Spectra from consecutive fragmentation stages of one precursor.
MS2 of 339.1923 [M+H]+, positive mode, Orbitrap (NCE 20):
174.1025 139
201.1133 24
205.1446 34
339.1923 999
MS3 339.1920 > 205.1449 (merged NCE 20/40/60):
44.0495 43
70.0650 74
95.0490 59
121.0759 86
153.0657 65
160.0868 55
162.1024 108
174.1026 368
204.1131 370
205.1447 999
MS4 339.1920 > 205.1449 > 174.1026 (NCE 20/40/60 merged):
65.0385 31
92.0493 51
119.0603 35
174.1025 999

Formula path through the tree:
C18H23N6O+ -(C7H6N2O)-> C11H17N4+ -(CH5N)-> C10H12N3+
Assigned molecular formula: C18H22N6O
Tentative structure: CN(C(=O)c1cc(C2CC2)[nH]n1)C1CN(c2cc3c(nn2)CCC3)C1
